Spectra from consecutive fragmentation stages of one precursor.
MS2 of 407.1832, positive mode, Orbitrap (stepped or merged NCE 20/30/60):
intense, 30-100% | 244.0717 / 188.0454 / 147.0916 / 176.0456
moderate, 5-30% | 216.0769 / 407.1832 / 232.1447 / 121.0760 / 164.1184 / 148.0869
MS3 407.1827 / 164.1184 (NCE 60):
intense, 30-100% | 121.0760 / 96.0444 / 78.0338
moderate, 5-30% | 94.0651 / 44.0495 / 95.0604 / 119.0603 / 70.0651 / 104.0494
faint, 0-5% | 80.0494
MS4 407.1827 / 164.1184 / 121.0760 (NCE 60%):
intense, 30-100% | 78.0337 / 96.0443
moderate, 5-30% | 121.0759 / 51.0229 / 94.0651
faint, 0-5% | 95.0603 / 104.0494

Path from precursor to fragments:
C21H23N6O3+, minus C12H9N3O3 gives C9H14N3+, minus C2H5N gives C7H9N2+
Which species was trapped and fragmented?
[M+H]+
Molecular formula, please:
C21H22N6O3
Into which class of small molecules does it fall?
Diazinanes / Piperazines
Proposed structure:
O=C(CCCn1ncn2c(cc3occc32)c1=O)N1CCN(c2ccccn2)CC1
Name:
7-{4-OXO-4-[4-(2-PYRIDYL)PIPERAZINO]BUTYL}FURO[2',3':4,5]PYRROLO[1,2-D][1,2,4]TRIAZIN-8(7H)-ONE
